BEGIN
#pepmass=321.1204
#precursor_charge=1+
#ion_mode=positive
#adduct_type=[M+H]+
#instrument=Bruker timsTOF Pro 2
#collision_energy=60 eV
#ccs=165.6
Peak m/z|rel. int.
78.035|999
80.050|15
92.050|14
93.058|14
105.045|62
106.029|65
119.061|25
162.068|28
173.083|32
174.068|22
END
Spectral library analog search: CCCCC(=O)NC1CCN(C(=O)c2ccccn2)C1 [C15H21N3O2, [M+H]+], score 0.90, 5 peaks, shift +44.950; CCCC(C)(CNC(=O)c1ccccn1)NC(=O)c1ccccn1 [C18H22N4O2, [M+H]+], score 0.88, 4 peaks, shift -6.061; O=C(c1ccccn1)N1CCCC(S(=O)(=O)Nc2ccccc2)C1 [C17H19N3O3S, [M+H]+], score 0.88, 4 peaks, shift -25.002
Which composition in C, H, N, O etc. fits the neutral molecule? C14H16N4O5
Exercise: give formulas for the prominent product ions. 173.083 C9H9N4+; 78.035 C5H4N+
Identify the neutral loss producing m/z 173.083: C5H8O5
Structure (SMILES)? COC(C)(C(=O)O)C(=O)NCCc1noc(-c2ccccn2)n1
